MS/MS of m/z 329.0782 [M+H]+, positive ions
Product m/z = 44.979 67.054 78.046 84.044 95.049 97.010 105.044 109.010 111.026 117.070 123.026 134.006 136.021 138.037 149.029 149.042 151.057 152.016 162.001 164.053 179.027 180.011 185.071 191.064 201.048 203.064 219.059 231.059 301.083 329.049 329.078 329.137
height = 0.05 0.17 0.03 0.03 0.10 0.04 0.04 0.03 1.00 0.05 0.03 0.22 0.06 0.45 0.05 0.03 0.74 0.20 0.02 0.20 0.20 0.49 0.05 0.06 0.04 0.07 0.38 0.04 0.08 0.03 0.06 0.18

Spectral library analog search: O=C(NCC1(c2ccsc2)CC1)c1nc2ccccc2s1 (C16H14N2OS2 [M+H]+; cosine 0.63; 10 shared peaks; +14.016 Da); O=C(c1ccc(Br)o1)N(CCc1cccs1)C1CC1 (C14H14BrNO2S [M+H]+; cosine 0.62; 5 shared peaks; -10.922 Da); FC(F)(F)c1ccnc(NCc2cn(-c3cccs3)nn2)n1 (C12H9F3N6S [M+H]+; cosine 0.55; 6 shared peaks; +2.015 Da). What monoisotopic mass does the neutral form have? 328.0704. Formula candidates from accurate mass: C13H13FN2O7 (+0.7 ppm), C17H16N2OS2 (+1.6 ppm), C15H18FO3PS (+3.3 ppm); 47 CHNOPSFCl formulas within 5 ppm. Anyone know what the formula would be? C17H16N2OS2. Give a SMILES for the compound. O=C(c1nc2ccccc2s1)N(CCc1cccs1)C1CC1. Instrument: Orbitrap ID-X. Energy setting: stepped or merged NCE 20/30/60.
